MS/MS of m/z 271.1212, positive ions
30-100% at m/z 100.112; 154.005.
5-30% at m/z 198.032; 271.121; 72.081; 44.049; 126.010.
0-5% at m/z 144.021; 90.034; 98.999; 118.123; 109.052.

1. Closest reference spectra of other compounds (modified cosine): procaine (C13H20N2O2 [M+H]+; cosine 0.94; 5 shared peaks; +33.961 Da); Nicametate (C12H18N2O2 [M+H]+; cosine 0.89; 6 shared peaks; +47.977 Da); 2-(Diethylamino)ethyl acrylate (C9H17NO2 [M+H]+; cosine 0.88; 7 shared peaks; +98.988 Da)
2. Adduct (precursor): [M+H]+
3. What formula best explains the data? C13H19ClN2O2
4. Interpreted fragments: 198.032 C9H9ClNO2+; 154.005 C7H5ClNO+; 100.112 C6H14N+; 72.081 C4H10N+; 44.049 C2H6N+
5. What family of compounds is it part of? Benzoic acids and derivatives
6. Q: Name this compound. Chloroprocaine
7. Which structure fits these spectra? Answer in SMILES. Clc1cc(N)ccc1C(=O)OCCN(CC)CC
8. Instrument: Orbitrap ID-X
9. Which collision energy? merged NCE 20/30/60
